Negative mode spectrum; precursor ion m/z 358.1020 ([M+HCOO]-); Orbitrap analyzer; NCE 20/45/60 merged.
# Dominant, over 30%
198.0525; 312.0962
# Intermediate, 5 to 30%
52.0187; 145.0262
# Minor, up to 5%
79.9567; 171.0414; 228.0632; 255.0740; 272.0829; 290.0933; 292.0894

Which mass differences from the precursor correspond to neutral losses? CH2O2 (formic acid from the adduct) to 312.0962. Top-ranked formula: C14H14F3N3O2. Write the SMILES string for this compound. Cn1c(NCc2cccc(C(F)(F)F)c2)cc(=O)n(C)c1=O.
